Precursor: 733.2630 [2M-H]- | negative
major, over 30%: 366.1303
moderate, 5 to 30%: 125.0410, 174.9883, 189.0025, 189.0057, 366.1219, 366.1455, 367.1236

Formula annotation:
C17H22FN3O3S
Assign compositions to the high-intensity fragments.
189.0025 C7H6FO3S-; 125.0410 C7H6FO-
Connectivity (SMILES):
CCN(CC)c1ccc(CNS(=O)(=O)c2ccc(F)c(OC)c2)cn1
Compound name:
N-{[6-(diethylamino)pyridin-3-yl]methyl}-4-fluoro-3-methoxybenzene-1-sulfonamide
Instrument:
Bruker timsTOF Pro 2
Collision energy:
60 eV
CCS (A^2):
260.8
